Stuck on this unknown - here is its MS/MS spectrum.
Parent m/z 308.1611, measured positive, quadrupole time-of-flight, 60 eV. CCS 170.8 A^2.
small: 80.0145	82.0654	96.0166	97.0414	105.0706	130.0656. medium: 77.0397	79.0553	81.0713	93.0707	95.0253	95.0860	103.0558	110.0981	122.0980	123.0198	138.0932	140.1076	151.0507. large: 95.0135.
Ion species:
[M+H]+
Chemical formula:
C15H21N3O4
Best-matching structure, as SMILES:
C1CCCC(CCC(=O)O)N1C(=O)c1ccc(=O)n(CC)n1
